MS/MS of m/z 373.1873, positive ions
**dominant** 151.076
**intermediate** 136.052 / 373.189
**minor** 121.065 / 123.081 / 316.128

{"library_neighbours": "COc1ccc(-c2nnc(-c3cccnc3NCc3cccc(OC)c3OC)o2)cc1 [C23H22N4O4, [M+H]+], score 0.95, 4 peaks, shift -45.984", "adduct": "[M+H]+", "neutral_mass": "372.1798", "formula": "C19H24N4O4", "fragments": "151.076 C9H11O2+, 136.052 C6H6N3O+", "smiles": "CCN1CC(C(=O)Nc2ccnn2Cc2cccc(OC)c2OC)CC1=O", "name": "N-{1-[(2,3-dimethoxyphenyl)methyl]-1H-pyrazol-5-yl}-1-ethyl-5-oxopyrrolidine-3-carboxamide", "instrument": "Bruker timsTOF Pro 2", "collision_energy": "20 eV", "ccs": "189.3"}
